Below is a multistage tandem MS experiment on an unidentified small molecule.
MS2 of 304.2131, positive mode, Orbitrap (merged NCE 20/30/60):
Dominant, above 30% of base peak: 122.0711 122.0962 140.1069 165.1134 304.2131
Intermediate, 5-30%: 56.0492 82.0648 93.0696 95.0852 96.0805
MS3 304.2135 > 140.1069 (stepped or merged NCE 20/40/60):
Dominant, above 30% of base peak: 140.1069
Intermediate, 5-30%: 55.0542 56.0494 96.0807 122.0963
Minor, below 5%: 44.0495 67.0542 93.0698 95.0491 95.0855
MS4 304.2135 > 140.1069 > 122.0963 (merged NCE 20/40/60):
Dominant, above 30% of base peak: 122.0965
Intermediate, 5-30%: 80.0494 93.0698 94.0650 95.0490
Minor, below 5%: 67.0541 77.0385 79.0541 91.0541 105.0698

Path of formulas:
C16H26N5O+ -(C8H12N4)-> C8H14NO+ -(H2O)-> C8H12N+
Which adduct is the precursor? [M+H]+. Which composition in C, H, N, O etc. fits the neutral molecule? C16H25N5O. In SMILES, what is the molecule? C1CC(CCC(=O)N2CCN(c3cnccn3)CC2)CCN1.
